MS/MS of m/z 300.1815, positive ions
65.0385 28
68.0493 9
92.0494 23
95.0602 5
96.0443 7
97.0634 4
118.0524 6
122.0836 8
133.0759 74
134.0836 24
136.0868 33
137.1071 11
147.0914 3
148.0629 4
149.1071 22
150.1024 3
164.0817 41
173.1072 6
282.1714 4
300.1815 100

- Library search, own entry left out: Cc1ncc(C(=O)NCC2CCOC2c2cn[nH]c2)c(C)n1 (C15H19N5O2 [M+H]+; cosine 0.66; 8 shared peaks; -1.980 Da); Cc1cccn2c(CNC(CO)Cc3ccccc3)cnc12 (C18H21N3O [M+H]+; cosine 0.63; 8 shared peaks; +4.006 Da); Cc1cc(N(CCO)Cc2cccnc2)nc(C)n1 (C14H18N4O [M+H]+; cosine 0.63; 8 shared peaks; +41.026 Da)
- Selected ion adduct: [M+H]+
- What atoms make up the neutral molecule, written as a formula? C16H21N5O
- What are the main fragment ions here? 164.0817 C8H10N3O+, 136.0868 C7H10N3+, 133.0759 C8H9N2+
- Deduced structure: Cc1nc2n(n1)CC(C(=O)Nc1ccccc1N(C)C)CC2
- MS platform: Orbitrap ID-X, MSn scans merged into one pseudo-MS2
- Which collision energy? NCE 20/30/40/45/60 merged
